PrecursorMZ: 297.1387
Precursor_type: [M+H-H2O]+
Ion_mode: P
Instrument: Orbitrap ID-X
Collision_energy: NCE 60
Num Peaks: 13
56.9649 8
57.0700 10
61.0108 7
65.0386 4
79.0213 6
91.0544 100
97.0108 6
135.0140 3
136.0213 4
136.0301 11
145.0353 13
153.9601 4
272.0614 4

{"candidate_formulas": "C21H18N2O (+0.2 ppm), C14H28Cl2O3 (+1.4 ppm), C11H16F2N8O (+1.5 ppm), C11H24F2N4S2 (+3.0 ppm), C12H24ClFN2O4 (+3.6 ppm); 19 CHNOPSFCl formulas within 5 ppm", "formula": "C21H18N2O", "fragments": "91.0544 C7H7+", "smiles": "OC(c1ccccc1)c1nc2ccccc2n1Cc1ccccc1"}
